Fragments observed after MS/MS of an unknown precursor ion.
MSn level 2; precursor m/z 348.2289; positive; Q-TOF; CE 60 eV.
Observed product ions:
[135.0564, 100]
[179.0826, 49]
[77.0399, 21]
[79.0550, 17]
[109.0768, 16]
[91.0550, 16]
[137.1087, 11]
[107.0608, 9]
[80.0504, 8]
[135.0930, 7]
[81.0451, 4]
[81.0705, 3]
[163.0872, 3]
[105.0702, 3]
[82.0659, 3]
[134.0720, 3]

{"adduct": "[M+H]+", "formula": "C19H29N3O3", "smiles": "CCn1nc2c(c1C(=O)NC1CC3(CC(CO)C3)C1)CC(C)OC2C"}
